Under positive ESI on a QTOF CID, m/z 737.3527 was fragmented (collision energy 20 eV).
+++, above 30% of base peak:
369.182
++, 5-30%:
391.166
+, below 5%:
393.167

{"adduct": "[2M+H]+", "formula": "C21H24N2O4", "fragments": "369.182 C21H25N2O4+", "rdbe": "11"}
